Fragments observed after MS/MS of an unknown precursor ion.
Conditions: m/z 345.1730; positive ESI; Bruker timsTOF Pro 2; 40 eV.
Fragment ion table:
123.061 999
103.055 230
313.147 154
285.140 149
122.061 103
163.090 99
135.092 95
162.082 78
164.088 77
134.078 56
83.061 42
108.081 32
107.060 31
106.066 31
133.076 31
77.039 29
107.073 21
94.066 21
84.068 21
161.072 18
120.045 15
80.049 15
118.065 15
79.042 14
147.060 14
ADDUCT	[M+H]+
FORMULA	C18H21FN4O2
SMILES	COC(=O)c1ccc(N2CCN(C(C)c3cccc(F)c3)CC2)nn1
NAME	methyl 6-{4-[1-(3-fluorophenyl)ethyl]piperazin-1-yl}pyridazine-3-carboxylate
